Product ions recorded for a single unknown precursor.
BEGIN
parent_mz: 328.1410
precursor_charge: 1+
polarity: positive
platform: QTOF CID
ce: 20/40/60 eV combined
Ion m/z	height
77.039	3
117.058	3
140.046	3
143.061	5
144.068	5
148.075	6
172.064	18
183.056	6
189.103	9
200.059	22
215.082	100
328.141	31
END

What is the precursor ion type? [M+H]+
Fingerprint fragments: 77.039 = phenyl
Provide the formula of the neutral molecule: C16H17N5O3
Unsaturation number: 11
Q: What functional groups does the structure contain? amide; methoxy; benzene ring; pyrazole
Compound: 1-(2-methoxyphenyl)-N,5-dimethyl-N-[(1,2,4-oxadiazol-3-yl)methyl]-1H-pyrazole-4-carboxamide
Molecular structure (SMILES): Cc1c(C(=O)N(C)Cc2ncon2)cnn1-c1ccccc1OC
